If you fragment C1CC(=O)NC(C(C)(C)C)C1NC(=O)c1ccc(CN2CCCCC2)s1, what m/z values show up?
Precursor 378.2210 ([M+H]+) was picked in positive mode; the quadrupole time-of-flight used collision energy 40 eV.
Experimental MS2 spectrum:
strong (>30%): 97.0113 125.0063 139.0508
medium (5-30%): 86.0972 99.0269 113.0717 140.0170 152.1077 153.1048 219.0591 237.0701 293.1325
CCS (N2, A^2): 187.8
